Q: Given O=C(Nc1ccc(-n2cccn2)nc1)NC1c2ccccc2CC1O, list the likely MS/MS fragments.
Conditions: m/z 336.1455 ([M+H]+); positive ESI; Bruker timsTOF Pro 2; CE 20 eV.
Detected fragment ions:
133.0655 : 13 (C9H9O+) / 150.0921 : 5 (C9H12NO+) / 187.0620 : 100 (C9H7N4O+) / 204.0887 : 19 (C9H10N5O+) / 336.1459 : 26 (C18H18N5O2+)
